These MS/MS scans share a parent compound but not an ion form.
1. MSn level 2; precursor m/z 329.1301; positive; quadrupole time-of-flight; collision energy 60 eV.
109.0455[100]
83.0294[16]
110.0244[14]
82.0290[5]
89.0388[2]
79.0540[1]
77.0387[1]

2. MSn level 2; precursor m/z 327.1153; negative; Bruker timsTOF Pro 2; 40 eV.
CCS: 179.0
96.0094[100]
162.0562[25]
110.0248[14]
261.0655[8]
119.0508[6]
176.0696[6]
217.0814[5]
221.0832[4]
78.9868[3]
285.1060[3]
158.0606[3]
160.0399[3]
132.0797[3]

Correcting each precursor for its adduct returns 328.1228 from 329.1301 as [M+H]+; 328.1226 from 327.1153 as [M-H]-.
Formula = C18H17FN2O3
Fragments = from the [M+H]+ precursor, 109.0455 C7H6F+; 82.0290 C4H4NO+
Smiles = O=C1C2C3C=CC(C3)C2C(=O)N1CC(=O)NCc1cccc(F)c1
